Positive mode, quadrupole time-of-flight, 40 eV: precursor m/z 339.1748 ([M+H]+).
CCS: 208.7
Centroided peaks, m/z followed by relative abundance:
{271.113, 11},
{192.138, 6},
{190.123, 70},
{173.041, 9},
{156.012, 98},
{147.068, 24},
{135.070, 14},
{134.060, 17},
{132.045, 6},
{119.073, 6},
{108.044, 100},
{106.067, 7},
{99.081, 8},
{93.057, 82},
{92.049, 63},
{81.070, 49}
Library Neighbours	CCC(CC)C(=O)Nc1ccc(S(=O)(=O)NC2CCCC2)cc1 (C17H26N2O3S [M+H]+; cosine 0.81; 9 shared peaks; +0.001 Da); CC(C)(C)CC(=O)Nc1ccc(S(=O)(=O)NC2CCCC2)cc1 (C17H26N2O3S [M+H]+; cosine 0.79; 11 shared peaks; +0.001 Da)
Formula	C17H26N2O3S
Smiles	CC(C)CCC(=O)Nc1ccc(S(=O)(=O)NC2CCCC2)cc1
